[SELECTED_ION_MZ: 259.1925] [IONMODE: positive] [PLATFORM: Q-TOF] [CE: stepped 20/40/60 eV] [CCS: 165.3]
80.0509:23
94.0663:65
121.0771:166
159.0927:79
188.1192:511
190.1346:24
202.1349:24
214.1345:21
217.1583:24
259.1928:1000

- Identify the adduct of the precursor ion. [M+H]+
- Monoisotopic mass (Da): 258.1844
- Label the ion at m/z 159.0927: C10H11N2+
- Which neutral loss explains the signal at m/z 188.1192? C4H9N
- Formula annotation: C15H22N4
- functional_groups: tertiary amine; aniline nitrogen; pyrimidine
- Translate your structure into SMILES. CN(C)C1CN(c2nc(C3CC3)nc3c2CCC3)C1
